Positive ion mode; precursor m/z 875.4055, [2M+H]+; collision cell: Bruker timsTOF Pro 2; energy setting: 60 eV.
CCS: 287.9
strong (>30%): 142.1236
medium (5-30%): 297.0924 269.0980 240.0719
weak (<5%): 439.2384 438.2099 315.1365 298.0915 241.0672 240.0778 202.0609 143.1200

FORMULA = C21H31N3O5S
SMILES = CCN(CC)S(=O)(=O)c1cccc(C(=O)NCC(=O)N2CCCC3COCCC32)c1
